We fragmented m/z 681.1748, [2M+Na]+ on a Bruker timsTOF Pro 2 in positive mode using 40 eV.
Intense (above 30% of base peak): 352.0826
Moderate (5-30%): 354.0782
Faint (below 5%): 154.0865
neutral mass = 329.0931
formula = C17H16ClN3O2
smiles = OC1CCc2cnn(Cc3ncc(-c4cccc(Cl)c4)o3)c2C1
